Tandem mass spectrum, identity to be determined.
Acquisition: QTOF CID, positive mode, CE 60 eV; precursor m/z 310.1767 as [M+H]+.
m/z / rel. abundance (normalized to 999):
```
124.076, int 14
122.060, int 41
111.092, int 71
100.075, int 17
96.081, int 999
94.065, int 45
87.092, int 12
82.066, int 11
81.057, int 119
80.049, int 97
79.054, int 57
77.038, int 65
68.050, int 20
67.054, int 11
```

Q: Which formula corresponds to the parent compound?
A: C15H23N3O4
Q: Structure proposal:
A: c1(CC2(O)CCCN(C(=O)C3(O)CC3)C2)nc(C(C)C)no1
